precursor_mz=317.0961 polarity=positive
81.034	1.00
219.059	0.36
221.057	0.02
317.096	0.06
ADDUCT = [M+H]+
FORMULA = C16H16N2O3S
SMILES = C(O)CCSc1nc2ccccc2c(=O)n1Cc1ccco1
INSTRUMENT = Bruker timsTOF Pro 2
COLLISION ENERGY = 20 eV
CCS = 167.7
